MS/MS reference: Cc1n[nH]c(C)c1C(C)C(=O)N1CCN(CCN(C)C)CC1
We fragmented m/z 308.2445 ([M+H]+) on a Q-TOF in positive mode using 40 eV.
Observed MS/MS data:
Intense, 30-100%	123.092
Moderate, 5-30%	72.081	113.108	263.187
Faint, 0-5%	98.060	220.146
